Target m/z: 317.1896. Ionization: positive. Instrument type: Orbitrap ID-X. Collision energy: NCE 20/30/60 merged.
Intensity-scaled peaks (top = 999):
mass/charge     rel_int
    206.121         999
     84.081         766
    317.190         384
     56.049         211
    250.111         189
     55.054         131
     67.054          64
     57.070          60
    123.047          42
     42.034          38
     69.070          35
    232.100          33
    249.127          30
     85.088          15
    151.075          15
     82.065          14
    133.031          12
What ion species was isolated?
[M+H]+
Determine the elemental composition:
C15H28N2O3S
Structure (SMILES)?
CC(C)CS(=O)(=O)C1CCN(C(=O)NC2CCCC2)CC1
